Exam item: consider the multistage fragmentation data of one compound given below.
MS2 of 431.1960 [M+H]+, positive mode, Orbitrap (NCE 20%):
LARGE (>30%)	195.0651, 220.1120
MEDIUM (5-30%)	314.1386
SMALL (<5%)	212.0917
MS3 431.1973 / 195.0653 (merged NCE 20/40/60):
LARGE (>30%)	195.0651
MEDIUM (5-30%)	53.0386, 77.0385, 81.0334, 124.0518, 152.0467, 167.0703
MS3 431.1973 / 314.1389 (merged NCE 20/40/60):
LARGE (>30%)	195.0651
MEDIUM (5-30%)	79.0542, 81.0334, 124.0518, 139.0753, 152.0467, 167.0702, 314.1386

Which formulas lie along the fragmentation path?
C26H27N2O4+, minus C16H16N2 gives C10H11O4+
C26H27N2O4+, minus C8H7N gives C18H20NO4+
FORMULA	C26H26N2O4
CLASS	Organoheterocyclic compounds > Indoles and derivatives
SMILES	COc1cc(C(=O)NCC(c2ccccc2)c2c[nH]c3ccccc23)cc(OC)c1OC
